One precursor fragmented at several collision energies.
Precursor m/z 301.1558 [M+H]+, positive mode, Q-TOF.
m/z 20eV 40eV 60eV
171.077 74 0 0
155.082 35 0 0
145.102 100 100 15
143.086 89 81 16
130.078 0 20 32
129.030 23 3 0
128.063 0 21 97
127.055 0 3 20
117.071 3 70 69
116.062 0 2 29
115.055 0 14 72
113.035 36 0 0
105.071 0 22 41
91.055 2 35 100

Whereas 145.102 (C11H13+) is the most intense fragment under gentle conditions, 91.055 (C7H7+) prevails under harsh ones.
FRAGMENTS: 171.077 C7H11N2O3+; 155.082 C7H11N2O2+; 145.102 C11H13+; 143.086 C11H11+; 130.078 C10H10+; 129.030 C4H5N2O3+; 128.063 C10H8+; 127.055 C10H7+
FORMULA: C17H20N2O3
NAME: 1-(propan-2-yl)-3-[(1,2,3,4-tetrahydronaphthalen-2-yl)methyl]imidazolidine-2,4,5-trione
SMILES: CC(C)N1C(=O)C(=O)N(CC2CCc3ccccc3C2)C1=O
